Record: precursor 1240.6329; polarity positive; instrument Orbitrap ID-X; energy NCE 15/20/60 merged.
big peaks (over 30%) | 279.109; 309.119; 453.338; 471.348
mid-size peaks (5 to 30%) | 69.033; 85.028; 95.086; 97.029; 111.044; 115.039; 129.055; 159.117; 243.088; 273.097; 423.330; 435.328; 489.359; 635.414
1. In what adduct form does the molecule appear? [M+NH4]+
2. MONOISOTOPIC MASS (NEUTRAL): 1222.5982
3. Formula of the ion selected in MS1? C58H98NO27+
4. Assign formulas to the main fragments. 309.119 C12H21O9+, 279.109 C11H19O8+, 273.097 C12H17O7+, 243.088 C11H15O6+, 115.039 C5H7O3+
5. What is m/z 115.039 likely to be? C5H7O3+
6. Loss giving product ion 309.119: C46H77NO18
7. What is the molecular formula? C58H94O27
8. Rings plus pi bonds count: 12
9. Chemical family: Lipids and lipid-like molecules / Prenol lipids
10. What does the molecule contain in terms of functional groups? ester; alcohol; glycoside
11. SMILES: CC1OC(OC2C(OC(=O)C34CCC(C)(C)CC3C3=CCC5C6(C)CC(O)C(OC7OC(CO)C(O)C(O)C7O)C(C)(CO)C6CCC5(C)C3(C)CC4)OC(CO)C(O)C2O)C(O)C(OC2OCC(O)(CO)C2O)C1OC1OCC(O)C(O)C1O
